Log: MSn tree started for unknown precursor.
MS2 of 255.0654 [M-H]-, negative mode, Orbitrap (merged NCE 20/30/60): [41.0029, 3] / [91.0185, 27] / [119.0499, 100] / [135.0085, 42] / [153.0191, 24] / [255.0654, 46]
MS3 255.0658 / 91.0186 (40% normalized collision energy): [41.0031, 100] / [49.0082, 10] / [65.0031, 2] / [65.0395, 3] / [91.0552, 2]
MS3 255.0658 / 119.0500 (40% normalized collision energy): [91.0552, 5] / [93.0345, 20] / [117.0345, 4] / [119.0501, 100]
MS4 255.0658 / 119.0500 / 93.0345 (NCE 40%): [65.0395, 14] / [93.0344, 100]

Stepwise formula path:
C15H11O4-, minus C9H8O3 gives C6H3O-
C15H11O4-, minus C7H4O3 gives C8H7O-, minus C2H2 gives C6H5O-
State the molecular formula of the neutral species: C15H12O4
Resolved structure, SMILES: O=C1CC(c2ccc(O)cc2)Oc2cc(O)ccc21
Can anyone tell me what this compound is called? Liquiritigenin
Has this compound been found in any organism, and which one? Glycyrrhiza uralensis, Glycyrrhiza glabra, Pterocarpus marsupium and 35 more
